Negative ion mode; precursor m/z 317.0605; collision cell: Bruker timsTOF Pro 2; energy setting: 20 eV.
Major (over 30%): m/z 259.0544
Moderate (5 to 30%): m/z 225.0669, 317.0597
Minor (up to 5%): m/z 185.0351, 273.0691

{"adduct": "[M-H]-", "candidate_formulas": "C7H16ClFN6O3S (+0.2 ppm), C15H14N2O4S (+1.1 ppm), C16H10N6S (-3.1 ppm), C18H13F3S (-3.9 ppm), C9H19ClN2O6S (+8.0 ppm); 77 CHNOPSFCl formulas within 10 ppm", "formula": "C15H14N2O4S", "smiles": "n1c(C(=O)Nc2cccc(OCC(=O)O)c2)csc1C1CC1"}
